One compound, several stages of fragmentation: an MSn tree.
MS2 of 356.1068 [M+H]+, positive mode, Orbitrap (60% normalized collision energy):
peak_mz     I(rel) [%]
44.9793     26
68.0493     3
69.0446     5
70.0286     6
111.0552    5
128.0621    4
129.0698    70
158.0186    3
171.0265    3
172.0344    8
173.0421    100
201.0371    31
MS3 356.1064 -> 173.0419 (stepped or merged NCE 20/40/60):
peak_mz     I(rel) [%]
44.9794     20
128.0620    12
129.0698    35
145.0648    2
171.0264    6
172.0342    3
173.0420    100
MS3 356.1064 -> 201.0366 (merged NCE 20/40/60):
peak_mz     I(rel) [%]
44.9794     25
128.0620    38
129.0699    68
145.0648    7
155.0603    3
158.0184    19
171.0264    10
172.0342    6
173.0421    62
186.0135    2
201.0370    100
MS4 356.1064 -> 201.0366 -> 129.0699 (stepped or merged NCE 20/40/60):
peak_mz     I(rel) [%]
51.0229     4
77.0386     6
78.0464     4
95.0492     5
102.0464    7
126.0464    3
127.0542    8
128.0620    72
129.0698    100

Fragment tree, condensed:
C18H18N3O3S+ -(C7H9N3O3)-> C11H9S+
C18H18N3O3S+ -(C6H9N3O2)-> C12H9OS+
Formula: C18H17N3O3S
Smiles: Cc1ccc(-c2ccsc2C(=O)N2CCN3C(=O)NC(=O)C3C2)cc1
